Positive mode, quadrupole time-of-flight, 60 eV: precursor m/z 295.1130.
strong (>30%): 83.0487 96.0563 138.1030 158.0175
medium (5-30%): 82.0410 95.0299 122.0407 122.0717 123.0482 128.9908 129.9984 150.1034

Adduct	[M+H]+
Formula	C14H16ClFN4
Smiles	c1(F)ccc(NCc2nnc3n2CCCCC3)cc1Cl
